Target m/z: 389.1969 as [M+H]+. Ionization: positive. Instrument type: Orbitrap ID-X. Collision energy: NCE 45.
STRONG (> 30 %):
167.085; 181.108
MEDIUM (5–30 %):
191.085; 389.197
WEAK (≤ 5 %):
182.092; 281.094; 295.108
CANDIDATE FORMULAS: C17H31F3O4S (+0.3 ppm), C23H24N4O2 (-0.8 ppm), C16H30F2O8 (-3.2 ppm), C13H33N4O5PS (-3.4 ppm), C17H29ClN4O4 (+4.9 ppm); 43 CHNOPSFCl formulas within 5 ppm
FORMULA: C23H24N4O2
FRAGMENTS: 191.085 C15H11+; 181.108 C8H13N4O+; 167.085 C13H11+
SMILES: O=C(CC(c1ccccc1)c1ccccc1)Nc1cc(N2CCOCC2)ncn1
